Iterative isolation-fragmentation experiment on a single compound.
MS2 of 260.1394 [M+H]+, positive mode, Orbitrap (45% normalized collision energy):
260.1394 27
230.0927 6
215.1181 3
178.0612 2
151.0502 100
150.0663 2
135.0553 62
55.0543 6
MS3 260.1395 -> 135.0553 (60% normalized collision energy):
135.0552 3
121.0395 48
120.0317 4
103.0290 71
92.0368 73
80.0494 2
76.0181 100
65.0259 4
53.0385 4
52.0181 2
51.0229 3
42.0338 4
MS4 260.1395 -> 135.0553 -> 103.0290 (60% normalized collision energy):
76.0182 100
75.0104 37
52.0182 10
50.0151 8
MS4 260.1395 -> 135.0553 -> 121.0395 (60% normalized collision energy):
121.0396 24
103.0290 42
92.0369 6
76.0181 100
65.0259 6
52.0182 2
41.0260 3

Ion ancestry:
C14H18N3O2+ -(C7H11NO)-> C7H7N2O+ -(CH4O)-> C6H3N2+
C14H18N3O2+ -(C7H11NO)-> C7H7N2O+ -(CH2)-> C6H5N2O+
Formula	C14H17N3O2
Smiles	COc1cc(-c2noc(C(C)(C)C3CC3)n2)ccn1
